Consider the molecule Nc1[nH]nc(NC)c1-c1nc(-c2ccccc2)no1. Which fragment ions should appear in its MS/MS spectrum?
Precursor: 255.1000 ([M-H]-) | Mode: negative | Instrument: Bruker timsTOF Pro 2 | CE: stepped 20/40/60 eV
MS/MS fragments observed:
W (<5%): m/z 66.0097; 135.0289; 136.0623
M (5-30%): m/z 81.0443; 121.0377; 124.0514
S (>30%): m/z 152.0573; 255.0996
Ion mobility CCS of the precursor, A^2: 174.5
